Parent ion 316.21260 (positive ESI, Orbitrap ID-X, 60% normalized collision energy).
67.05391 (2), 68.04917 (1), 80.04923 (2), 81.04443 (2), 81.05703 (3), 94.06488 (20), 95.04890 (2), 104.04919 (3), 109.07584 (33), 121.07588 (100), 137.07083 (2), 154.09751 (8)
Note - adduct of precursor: [M+H]+. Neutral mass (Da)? 315.2059. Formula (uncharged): C17H25N5O. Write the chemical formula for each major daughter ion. 154.09751 C7H12N3O+; 121.07588 C7H9N2+; 109.07584 C6H9N2+; 94.06488 C6H8N+. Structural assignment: Cc1n[nH]c(C)c1CC(=O)NC1CCCc2cnn(C(C)C)c21.
